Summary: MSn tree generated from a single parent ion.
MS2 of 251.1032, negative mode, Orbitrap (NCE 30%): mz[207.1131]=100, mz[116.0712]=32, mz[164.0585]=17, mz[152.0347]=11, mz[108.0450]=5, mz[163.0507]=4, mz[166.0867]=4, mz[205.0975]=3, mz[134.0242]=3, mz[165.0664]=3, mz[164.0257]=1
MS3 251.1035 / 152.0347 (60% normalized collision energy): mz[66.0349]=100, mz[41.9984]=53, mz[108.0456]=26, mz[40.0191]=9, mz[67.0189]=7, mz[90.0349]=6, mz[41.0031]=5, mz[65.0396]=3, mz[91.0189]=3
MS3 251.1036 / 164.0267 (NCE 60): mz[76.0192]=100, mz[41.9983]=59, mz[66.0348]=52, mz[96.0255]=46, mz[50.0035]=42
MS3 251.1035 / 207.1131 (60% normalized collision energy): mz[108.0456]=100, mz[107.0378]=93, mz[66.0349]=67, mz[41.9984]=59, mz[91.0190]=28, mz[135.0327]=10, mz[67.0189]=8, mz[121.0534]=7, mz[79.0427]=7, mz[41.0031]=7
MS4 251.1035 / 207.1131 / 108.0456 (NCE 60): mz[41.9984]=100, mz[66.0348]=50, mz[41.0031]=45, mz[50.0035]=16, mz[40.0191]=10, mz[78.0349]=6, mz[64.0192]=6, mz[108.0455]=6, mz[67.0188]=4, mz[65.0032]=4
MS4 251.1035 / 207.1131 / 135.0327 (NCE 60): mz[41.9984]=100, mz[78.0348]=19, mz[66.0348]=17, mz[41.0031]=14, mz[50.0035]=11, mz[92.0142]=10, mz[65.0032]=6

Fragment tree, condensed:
C12H15N2O4-, minus CO2 gives C11H15N2O2-, minus C5H9NO gives C6H6NO-
C12H15N2O4-, minus CO2 gives C11H15N2O2-, minus C4H10N gives C7H5NO2-
Adduct: [M-H]-. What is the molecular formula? C12H16N2O4. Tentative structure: CCCN(CC(=O)O)C(=O)c1ccc(C)[nH]c1=O. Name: 2-[1-(6-methyl-2-oxo-1,2-dihydropyridin-3-yl)-N-propylformamido]acetic acid.
